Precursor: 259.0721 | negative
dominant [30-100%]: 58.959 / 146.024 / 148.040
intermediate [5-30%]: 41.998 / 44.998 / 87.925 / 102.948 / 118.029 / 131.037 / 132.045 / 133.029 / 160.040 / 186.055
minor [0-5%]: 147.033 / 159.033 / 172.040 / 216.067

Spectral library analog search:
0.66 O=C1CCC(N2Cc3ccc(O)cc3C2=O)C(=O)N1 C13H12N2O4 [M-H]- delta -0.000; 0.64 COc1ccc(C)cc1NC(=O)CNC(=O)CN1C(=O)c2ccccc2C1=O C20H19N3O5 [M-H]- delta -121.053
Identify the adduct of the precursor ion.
[M-H]-
Formula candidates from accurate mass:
C13H12N2O4 (-1.3 ppm), C13H18ClFS (-3.1 ppm), C6H18ClN4O3P (-4.3 ppm); 11 CHNOPSFCl formulas within 5 ppm
Which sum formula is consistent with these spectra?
C13H12N2O4
Seeing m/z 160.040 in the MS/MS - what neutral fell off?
C4H5NO2
MS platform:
Orbitrap ID-X
CE:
60% (normalized)
